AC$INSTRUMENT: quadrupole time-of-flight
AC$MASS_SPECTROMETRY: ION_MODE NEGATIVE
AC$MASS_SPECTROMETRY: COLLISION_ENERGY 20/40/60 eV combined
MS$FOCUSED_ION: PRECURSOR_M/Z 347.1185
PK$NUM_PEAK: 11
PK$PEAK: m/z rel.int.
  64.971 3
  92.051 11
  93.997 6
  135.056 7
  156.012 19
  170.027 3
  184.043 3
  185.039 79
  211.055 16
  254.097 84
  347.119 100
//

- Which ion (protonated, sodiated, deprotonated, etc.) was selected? [M-H]-
- Formulas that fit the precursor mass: C16H20N4O3S (+0.5 ppm), C9H23ClFN6O3P (+4.6 ppm), C8H19ClF2N8O3 (+6.0 ppm), C16H20F4N2S (-7.3 ppm); 86 CHNOPSFCl formulas within 10 ppm
- Formula: C16H20N4O3S
- Can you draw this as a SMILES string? CNS(=O)(=O)c1ccccc1N1CCN(C(=O)c2ccc[nH]2)CC1
